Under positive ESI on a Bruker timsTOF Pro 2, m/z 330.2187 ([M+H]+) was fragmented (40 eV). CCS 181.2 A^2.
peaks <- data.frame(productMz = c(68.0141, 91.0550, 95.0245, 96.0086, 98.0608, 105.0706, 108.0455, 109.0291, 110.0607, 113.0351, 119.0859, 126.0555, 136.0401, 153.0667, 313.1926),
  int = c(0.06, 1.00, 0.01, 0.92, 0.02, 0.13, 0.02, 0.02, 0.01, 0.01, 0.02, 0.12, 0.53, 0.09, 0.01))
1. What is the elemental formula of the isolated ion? C19H28N3O2+
2. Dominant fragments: 136.0401 C7H6NO2+; 96.0086 C4H2NO2+; 91.0550 C7H7+
3. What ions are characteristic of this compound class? 91.0550 = benzyl/tropylium
4. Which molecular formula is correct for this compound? C19H27N3O2
5. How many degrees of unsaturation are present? 8
6. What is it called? 3-(2-aminopropan-2-yl)-N-(1-phenylhexan-3-yl)-1,2-oxazole-4-carboxamide
7. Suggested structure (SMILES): CCCC(CCc1ccccc1)NC(=O)c1conc1C(C)(C)N
